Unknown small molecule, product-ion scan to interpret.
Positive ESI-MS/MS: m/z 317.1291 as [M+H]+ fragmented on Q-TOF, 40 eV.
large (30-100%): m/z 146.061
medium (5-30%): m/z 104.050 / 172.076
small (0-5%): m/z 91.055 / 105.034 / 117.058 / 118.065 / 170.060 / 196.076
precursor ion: C20H17N2O2+
fragments: 172.076 C11H10NO+, 146.061 C9H8NO+
formula: C20H16N2O2
rdbe: 14
smiles: Cc1oc(-c2ccccc2)nc1COc1ccc2ncccc2c1
